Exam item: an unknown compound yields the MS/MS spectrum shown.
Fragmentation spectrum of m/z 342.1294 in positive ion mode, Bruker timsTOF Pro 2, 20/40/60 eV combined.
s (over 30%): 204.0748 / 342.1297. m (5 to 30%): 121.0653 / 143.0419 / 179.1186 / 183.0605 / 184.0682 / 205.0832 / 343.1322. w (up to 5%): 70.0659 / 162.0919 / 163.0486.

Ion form [M+H]+; neutral M computed as 342.1294 - 1.0073 = 341.1221.
Elemental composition C13H14F3N7O (+2.7 ppm, RDBE 9), picked from 64 formulas within 10 ppm.
How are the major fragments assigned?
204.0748 C8H9F3N3+, loss of C5H6N4O
184.0682 C8H8F2N3+, loss of C5H7FN4O
163.0486 C6H6F3N2+, loss of C7H9N5O
143.0419 C6H5F2N2+, loss of C7H10FN5O
Putative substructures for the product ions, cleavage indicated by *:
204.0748 *CN(C)c1nc(C)cc(C(F)(F)F)n1
163.0486 *c1nc(C)cc(C(F)(F)F)n1
These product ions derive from C1(=O)NCCn2c(CN(C)c3nc(C)cc(C(F)(F)F)n3)nnc21, molecular formula C13H14F3N7O.
